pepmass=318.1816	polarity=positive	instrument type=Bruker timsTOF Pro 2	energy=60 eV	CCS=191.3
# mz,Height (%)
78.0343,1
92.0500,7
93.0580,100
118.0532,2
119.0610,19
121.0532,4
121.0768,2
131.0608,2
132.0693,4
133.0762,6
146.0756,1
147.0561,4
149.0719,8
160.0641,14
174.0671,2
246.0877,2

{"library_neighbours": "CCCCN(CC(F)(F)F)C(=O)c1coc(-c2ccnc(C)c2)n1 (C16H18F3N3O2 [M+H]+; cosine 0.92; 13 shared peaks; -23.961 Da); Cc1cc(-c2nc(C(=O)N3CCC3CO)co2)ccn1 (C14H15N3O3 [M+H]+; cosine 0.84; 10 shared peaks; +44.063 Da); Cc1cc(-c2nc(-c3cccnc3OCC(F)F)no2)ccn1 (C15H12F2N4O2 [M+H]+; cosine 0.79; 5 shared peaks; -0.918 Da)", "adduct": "[M+H]+", "candidate_formulas": "C17H23N3O3 (+1.2 ppm), C15H28NO4P (-4.0 ppm), C11H24N7O2P (+4.5 ppm), C10H20FN9O2 (+6.1 ppm), C14H27N3O3S (-9.4 ppm); 22 CHNOPSFCl formulas within 10 ppm", "formula": "C17H23N3O3", "precursor_ion": "C17H24N3O3+", "fragments": "160.0641 C9H8N2O+; 119.0610 C7H7N2+; 93.0580 C6H7N+", "groups": "amide, methoxy, pyridine", "smiles": "COC(CNC(=O)c1coc(-c2ccnc(C)c2)n1)CC(C)C"}
